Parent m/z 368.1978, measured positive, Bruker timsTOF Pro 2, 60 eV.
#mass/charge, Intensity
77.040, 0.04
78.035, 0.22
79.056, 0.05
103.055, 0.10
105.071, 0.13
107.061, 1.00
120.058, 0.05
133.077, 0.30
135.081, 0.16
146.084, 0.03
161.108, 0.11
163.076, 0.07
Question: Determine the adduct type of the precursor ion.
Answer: [M+H]+
Question: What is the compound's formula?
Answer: C21H25N3O3
Question: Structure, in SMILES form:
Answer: COc1ccc2c(c1)CC(C(=O)NC1CCN(c3ccccn3)CC1)CO2
Question: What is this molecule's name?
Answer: 6-methoxy-N-[1-(pyridin-2-yl)piperidin-4-yl]-3,4-dihydro-2H-1-benzopyran-3-carboxamide
